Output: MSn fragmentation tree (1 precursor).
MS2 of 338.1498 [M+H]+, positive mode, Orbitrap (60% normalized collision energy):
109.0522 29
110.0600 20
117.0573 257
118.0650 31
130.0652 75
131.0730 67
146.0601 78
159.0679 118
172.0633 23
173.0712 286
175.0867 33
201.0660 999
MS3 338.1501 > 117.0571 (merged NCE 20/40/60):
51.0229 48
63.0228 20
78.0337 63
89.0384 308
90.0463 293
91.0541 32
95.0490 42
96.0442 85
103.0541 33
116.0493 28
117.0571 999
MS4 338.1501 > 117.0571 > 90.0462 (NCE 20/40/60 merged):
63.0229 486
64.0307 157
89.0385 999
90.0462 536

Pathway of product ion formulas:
C19H20N3O3+ -(C11H13N2O3)-> C8H7N+ -(CHN)-> C7H6+
Q: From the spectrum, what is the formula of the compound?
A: C19H19N3O3
Q: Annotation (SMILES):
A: c1(NC(=O)NCc2ccnc(-c3ccco3)c2)ccc(OCC)cc1
